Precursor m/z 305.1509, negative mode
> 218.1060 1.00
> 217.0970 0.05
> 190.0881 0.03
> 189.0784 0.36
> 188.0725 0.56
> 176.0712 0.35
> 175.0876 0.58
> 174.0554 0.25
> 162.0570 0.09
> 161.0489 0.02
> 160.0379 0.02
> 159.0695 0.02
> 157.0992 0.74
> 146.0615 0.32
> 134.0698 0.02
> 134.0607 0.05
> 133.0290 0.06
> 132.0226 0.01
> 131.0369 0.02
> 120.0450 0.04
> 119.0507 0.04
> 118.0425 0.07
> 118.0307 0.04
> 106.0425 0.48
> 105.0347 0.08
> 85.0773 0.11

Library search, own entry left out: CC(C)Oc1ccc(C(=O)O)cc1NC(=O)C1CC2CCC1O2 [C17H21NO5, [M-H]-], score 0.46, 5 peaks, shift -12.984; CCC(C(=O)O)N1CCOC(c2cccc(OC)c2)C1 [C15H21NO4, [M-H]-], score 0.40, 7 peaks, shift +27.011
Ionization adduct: [M-H]-
Candidate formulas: C16H22N2O4 (+0.7 ppm), C14H27O5P (-4.7 ppm), C16H22F4O (-8.2 ppm); 24 CHNOPSFCl formulas within 10 ppm
Top-ranked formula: C16H22N2O4
Give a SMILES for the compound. COc1ccc(CC(=O)N2CCN(CCC(=O)O)CC2)cc1
Instrument: Bruker timsTOF Pro 2
Which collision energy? 40 eV
Collision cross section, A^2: 168.1
